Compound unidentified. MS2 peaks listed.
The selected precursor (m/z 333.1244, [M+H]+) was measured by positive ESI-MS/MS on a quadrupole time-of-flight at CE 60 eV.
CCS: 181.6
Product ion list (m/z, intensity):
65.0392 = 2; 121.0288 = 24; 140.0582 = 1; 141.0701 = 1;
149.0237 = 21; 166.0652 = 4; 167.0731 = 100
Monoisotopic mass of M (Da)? 332.1161
Peak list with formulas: 167.0731 C12H9N+, 166.0652 C12H8N+, 149.0237 C8H5O3+, 121.0288 C7H5O2+
What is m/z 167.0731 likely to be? C12H9N+
Seeing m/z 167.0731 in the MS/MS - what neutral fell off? C8H8NO3
MolecularFormula: C20H16N2O3
Output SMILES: O=C(NC(c1ccccc1)c1ccccn1)c1ccc2c(c1)OCO2
